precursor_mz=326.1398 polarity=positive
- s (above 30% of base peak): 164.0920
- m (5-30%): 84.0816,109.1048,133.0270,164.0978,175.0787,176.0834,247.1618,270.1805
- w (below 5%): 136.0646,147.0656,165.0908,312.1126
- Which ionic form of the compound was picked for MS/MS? [M+H]+
- Possible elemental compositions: C12H19N7O2S (+1.3 ppm), C11H20F5NO4 (+3.9 ppm), C16H23NO4S (-6.9 ppm), C9H23N7O2S2 (-9.0 ppm); 42 CHNOPSFCl formulas within 10 ppm
- Which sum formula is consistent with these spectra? C12H19N7O2S
- Assign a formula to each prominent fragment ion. 164.0920 C7H10N5+; 147.0656 C7H7N4+; 84.0816 C5H10N+
- Please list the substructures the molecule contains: sulfonamide; piperidine; imidazole; pyrimidine
- What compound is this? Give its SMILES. C1CN(S(N)(=O)=O)CCC1Nc1ncnc2c1ncn2CC
- Common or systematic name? 4-[(9-ethyl-9H-purin-6-yl)amino]piperidine-1-sulfonamide
- MS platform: Bruker timsTOF Pro 2
- CE: 40 eV
- Collision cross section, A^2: 179.9
